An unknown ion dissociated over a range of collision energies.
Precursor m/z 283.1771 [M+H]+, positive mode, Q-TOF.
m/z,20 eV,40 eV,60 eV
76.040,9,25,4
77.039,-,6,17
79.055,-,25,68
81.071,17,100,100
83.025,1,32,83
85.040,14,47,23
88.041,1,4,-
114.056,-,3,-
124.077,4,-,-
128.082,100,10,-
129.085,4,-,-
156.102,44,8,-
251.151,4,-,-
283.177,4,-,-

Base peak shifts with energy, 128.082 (C5H10N3O+) first, then 81.071 (C6H9+) at the top of the ramp.
fragments: 156.102 C8H14NO2+; 128.082 C5H10N3O+; 85.040 C3H5N2O+; 83.025 C3H3N2O+; 81.071 C6H9+; 79.055 C6H7+; 77.039 C6H5+
formula: C13H22N4O3
name: 1-(3-methoxycyclohexyl)-3-methyl-3-[(3-methyl-1,2,4-oxadiazol-5-yl)methyl]urea
smiles: COC1CCCC(NC(=O)N(C)Cc2nc(C)no2)C1
